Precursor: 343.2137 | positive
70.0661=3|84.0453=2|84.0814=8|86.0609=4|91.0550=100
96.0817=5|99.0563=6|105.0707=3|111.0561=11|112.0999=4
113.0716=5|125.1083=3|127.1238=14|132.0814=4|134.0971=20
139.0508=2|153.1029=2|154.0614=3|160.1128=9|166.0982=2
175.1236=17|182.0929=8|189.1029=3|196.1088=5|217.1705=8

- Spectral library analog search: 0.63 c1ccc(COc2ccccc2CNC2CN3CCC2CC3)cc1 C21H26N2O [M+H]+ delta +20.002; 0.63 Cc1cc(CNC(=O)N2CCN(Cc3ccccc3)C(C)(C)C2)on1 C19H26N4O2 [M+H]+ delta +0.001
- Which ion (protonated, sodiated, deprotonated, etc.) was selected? [M+H]+
- What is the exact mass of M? 342.2056
- Which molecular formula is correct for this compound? C19H26N4O2
- Fragment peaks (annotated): 175.1236 C11H15N2+; 134.0971 C9H12N+; 91.0550 C7H7+
- What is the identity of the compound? 2-(4-benzyl-5-methyl-1,4-diazepan-1-yl)-N-(5-methyl-1,2-oxazol-3-yl)acetamide
- Structure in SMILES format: N1(CC(=O)Nc2cc(C)on2)CCC(C)N(Cc2ccccc2)CC1
- Which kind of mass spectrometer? Bruker timsTOF Pro 2
- Which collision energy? 40 eV
- CCS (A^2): 184.1
